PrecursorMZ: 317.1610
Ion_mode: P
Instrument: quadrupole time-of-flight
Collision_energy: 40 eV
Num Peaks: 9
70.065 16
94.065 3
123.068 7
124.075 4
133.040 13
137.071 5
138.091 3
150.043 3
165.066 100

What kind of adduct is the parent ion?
[M+H]+
What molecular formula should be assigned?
C16H20N4O3
Detected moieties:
methoxy; urea; pyridine; pyrrolidine
Structure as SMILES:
Cc1cc(C2CCCN2C(=O)NCc2ccnc(OC)c2)on1
